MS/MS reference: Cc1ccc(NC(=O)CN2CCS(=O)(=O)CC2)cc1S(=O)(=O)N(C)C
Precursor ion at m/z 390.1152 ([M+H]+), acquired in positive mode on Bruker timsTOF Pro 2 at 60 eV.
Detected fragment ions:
large (>30%): [148.0435 [C5H10NO2S+]]
medium (5-30%): [82.0663 [C5H8N+],83.0741 [C5H9N+],104.0171 [C3H6NOS+],120.0120 [C3H6NO2S+]]
CCS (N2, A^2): 194.1
